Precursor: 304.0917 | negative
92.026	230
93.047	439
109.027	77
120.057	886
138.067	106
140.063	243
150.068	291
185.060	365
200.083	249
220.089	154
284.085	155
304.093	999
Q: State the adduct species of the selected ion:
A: [M-H]-
Q: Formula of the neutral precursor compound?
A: C12H14F3N3O3
Q: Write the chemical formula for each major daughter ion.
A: 284.085 C12H12F2N3O3-, 200.083 C11H10N3O-, 120.057 C6H6N3-
Q: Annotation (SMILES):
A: CCn1cc(C(=O)N2CC(C(=O)O)C(C(F)(F)F)C2)cn1
Q: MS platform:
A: Bruker timsTOF Pro 2
Q: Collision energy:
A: stepped 20/40/60 eV
Q: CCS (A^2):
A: 163.7
